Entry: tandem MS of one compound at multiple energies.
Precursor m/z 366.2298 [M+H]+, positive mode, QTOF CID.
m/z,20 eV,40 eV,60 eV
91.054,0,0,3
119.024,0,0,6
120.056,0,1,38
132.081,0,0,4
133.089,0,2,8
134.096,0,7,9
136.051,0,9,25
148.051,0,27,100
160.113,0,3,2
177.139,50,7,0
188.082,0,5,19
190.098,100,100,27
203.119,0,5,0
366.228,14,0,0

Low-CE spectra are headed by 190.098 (C10H12N3O+); high-CE spectra are headed by 148.051 (C7H6N3O+).
Fragments	190.098 C10H12N3O+, 188.082 C10H10N3O+, 177.139 C11H17N2+, 148.051 C7H6N3O+, 136.051 C6H6N3O+, 120.056 C6H6N3+
Formula	C21H27N5O
Smiles	CN1CCN(C(=O)Nc2cccnc2N2CCCC2)C(c2ccccc2)C1
